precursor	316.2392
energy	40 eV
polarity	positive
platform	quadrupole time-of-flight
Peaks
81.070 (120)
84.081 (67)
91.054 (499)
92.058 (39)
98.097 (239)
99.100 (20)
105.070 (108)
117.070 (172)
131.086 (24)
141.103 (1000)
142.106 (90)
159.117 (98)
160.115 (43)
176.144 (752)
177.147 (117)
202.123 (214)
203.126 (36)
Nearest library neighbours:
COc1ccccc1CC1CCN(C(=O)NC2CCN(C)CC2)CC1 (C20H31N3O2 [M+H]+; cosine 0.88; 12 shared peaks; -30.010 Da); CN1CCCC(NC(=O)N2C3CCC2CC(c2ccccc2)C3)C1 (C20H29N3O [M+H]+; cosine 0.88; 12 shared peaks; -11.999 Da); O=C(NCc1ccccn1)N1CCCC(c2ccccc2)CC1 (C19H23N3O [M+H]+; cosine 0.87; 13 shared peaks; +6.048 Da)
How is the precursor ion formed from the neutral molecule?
[M+H]+
Elemental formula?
C19H29N3O
How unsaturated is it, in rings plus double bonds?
7
What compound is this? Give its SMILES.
CC1(c2ccccc2)CCCN(C(=O)NCC2CCNCC2)C1
